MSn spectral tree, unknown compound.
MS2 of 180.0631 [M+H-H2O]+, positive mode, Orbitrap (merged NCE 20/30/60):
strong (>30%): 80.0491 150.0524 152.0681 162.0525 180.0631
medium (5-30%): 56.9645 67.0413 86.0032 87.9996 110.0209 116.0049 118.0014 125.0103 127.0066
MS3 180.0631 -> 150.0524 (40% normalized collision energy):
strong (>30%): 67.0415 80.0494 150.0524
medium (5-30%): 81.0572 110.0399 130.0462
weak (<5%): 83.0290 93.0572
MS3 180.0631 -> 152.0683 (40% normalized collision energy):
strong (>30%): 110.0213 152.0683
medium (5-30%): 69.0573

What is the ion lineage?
C7H9F3NO+ -(CH2O)-> C6H7F3N+
C7H9F3NO+ -(CO)-> C6H9F3N+
{"formula": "C7H10F3NO2", "smiles": "O=C(O)C1CCN(CC(F)(F)F)C1", "name": "1-(2,2,2-trifluoroethyl)pyrrolidine-3-carboxylic acid"}
